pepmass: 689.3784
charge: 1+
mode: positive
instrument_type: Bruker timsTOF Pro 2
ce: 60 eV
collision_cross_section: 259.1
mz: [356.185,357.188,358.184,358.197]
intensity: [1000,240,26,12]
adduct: [2M+Na]+
formula: C19H27NO4
